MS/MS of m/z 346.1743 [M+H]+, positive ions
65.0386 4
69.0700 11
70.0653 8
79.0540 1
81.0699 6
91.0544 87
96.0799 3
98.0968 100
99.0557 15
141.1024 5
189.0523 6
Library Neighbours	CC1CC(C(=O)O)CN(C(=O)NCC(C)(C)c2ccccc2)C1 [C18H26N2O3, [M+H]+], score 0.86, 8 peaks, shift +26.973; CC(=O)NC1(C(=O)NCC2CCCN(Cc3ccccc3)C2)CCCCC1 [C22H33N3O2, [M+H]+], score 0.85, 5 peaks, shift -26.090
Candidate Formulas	C18H26ClF2NO (-0.2 ppm), C16H22F3N3O2 (+1.8 ppm), C13H23N5O6 (+6.3 ppm); 48 CHNOPSFCl formulas within 10 ppm
Formula	C16H22F3N3O2
Precursor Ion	C16H23F3N3O2+
Rdbe	6
Smiles	CC1CC(NC(=O)NCc2ccccc2OCC(F)(F)F)CCN1
Instrument	Bruker timsTOF Pro 2
Collision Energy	60 eV
Ccs	175.8
